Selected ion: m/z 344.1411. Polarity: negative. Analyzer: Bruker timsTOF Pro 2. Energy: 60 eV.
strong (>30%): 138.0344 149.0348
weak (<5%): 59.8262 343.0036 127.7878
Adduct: [M-H]-
Formula: C18H20FN3O3
Smiles: COc1ccc(F)c(N2CCN(C(=O)c3cc(C)nc(O)c3)CC2)c1
